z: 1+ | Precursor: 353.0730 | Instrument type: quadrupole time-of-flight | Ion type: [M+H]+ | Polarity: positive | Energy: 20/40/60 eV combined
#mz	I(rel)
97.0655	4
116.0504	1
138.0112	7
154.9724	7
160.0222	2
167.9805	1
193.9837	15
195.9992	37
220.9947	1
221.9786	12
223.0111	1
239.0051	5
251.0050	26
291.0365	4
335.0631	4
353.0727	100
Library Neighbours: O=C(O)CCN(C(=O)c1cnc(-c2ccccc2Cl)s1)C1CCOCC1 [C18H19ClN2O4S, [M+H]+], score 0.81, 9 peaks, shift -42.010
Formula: C16H17ClN2O3S
Precursor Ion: C16H18ClN2O3S+
Rdbe: 9
Smiles: CC1OCCC1(O)CNC(=O)c1cnc(-c2ccccc2Cl)s1
Name: 2-(2-chlorophenyl)-N-[(3-hydroxy-2-methyloxolan-3-yl)methyl]-1,3-thiazole-5-carboxamide
